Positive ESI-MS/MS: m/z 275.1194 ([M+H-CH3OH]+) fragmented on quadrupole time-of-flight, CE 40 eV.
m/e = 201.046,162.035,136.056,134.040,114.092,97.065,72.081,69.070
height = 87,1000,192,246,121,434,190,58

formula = C16H19FN2O3
smiles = CC(CC)(CC(=O)OC)NC(=O)c1c[nH]c2cc(F)ccc12
